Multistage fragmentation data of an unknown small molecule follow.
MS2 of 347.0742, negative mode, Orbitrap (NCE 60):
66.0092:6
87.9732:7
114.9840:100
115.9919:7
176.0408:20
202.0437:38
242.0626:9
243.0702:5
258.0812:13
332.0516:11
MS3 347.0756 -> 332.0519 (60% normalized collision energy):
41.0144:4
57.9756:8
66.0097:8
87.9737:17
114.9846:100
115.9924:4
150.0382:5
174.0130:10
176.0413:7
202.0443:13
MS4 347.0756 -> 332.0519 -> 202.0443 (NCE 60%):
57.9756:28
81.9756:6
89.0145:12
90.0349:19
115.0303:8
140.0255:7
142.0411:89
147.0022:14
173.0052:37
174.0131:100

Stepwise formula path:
C14H15N6OS2- -(CH3)-> C13H12N6OS2- -(C3H4N3OS)-> C10H8N3S-
adduct: [M-H]-
formula: C14H16N6OS2
smiles: C[S+]([O-])c1nncn1Cc1nc(N)c2c3c(sc2n1)CCCC3
